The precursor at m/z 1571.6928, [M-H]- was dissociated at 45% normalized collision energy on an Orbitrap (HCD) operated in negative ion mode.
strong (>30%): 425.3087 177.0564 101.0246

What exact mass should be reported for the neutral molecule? 1572.6984
Which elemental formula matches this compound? C75H112O35
Product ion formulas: 177.0564 C10H9O3-; 101.0246 C4H5O3-
What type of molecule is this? Prenol lipids
From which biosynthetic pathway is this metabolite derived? Terpenoids; Triterpenoids
Give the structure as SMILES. COc1ccc(C=CC(=O)OC2C(C)OC(OC(=O)C34CCC(C)(C)CC3C3=CCC5C6(C)CC(O)C(OC7OC(CO)C(O)C(O)C7O)C(C)(C(=O)O)C6CCC5(C)C3(CO)CC4)C(OC3OC(C)C(OC4OCC(OC5OC(CO)C(O)C(O)C5O)C(O)C4O)C(O)C3O)C2OC2OC(C)C(O)C(O)C2O)cc1
What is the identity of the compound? Senegin III
Typical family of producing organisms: Polygalaceae
